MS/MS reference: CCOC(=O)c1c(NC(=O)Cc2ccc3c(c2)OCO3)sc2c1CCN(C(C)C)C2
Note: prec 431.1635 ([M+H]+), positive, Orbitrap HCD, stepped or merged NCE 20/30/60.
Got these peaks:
mass=72.081;height=100 [C4H10N+], mass=135.044;height=6 [C8H7O2+], mass=152.016;height=5 [C7H6NOS+], mass=170.027;height=24 [C7H8NO2S+], mass=198.058;height=47 [C9H12NO2S+], mass=223.090;height=6 [C11H15N2OS+], mass=360.090;height=65 [C18H18NO5S+], mass=431.163;height=25 [C22H27N2O5S+]
